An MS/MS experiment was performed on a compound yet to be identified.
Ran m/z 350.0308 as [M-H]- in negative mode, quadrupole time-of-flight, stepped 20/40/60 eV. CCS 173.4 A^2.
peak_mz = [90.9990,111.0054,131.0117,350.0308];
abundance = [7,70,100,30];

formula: C16H9ClF3N3O
smiles: N(C(=O)c1c(F)cc(F)cc1F)c1ccnn1-c1ccc(Cl)cc1
name: N-[1-(4-chlorophenyl)-1H-pyrazol-5-yl]-2,4,6-trifluorobenzamide
